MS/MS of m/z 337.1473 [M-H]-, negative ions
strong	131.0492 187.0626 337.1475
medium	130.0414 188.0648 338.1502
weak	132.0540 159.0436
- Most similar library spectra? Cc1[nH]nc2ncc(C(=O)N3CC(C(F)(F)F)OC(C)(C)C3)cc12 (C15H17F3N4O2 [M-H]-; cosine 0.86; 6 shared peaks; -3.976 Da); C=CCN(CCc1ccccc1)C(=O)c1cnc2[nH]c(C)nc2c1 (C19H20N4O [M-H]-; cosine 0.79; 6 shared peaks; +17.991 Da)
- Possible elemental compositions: C19H19FN4O (+0.8 ppm), C8H22ClF3N8O (-3.4 ppm), C9H20F2N10S (-4.6 ppm), C18H24ClFN2O (-4.6 ppm), C15H27FO5S (-5.2 ppm); 49 CHNOPSFCl formulas within 10 ppm
- From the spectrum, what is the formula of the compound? C19H19FN4O
- Assign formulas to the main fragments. 187.0626 C9H7N4O-, 130.0414 C7H4N3-
- Hydrogen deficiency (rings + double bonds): 12
- Which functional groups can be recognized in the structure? amide; benzene ring; pyridine; imidazole; aryl fluoride
- Deduced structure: Cc1nc2cc(C(=O)N(C)C(c3ccc(F)cc3)C3CC3)cnc2[nH]1
- Exam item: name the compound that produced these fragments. N-[cyclopropyl(4-fluorophenyl)methyl]-N,2-dimethyl-3H-imidazo[4,5-b]pyridine-6-carboxamide
- Instrument: Bruker timsTOF Pro 2
- Energy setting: stepped 20/40/60 eV
- CCS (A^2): 186.9
